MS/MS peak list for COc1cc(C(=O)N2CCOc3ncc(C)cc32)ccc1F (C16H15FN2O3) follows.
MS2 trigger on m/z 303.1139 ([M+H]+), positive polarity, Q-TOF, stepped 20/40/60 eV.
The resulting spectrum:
75.0231[48] (C6H3+);
77.0387[141] (C6H5+);
95.0294[248] (C6H4F+);
97.0450[50] (C6H6F+);
110.0165[124] (C6H3FO+);
125.0401[342] (C7H6FO+);
153.0353[999] (C8H6FO2+);
303.1146[673] (C16H16FN2O3+)
Ion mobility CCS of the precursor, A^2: 171.1
